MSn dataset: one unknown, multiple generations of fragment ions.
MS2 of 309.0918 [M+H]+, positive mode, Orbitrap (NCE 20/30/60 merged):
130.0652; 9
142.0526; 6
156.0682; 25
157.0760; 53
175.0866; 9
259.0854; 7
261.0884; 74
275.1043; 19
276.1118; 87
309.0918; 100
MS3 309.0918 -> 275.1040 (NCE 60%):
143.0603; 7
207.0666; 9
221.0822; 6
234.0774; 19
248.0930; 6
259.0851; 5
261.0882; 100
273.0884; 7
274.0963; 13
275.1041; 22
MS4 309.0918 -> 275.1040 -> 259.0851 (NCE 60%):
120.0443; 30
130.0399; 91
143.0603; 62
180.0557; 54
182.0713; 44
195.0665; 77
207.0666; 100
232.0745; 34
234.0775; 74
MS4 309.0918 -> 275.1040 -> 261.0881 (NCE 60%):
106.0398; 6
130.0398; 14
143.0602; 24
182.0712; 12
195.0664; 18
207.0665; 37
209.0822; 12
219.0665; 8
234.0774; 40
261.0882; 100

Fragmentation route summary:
C15H13N6S+ -(H2S)-> C15H11N6+ -(H2N)-> C15H9N5+
C15H13N6S+ -(H2S)-> C15H11N6+ -(CH2)-> C14H9N6+
Empirical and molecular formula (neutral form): C15H12N6S
Assigned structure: Cc1nc2ccccc2nc1CSc1ncnc2nc[nH]c12
Library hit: 2-methyl-3-[(9H-purin-6-ylsulfanyl)methyl]quinoxaline
